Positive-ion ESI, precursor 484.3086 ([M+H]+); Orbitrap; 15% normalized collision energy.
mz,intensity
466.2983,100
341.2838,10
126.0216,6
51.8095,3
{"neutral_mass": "483.3018", "precursor_ion": "C26H46NO5S+", "fragments": "466.2983 C26H44NO4S+, 341.2838 C24H37O+, 126.0216 C2H8NO3S+", "neutral_losses": "H2O (water) to 466.2983", "formula": "C26H45NO5S", "class": "Lipids and lipid-like molecules > Steroids and steroid derivatives", "np_class": "Terpenoids; Steroids; Cholane steroids", "smiles": "CC(CCC(=O)NCCS(=O)(=O)O)C1CCC2C3CCC4CC(O)CCC4(C)C3CCC12C", "name": "Taurolithocholic acid", "main_genus": "Homo"}
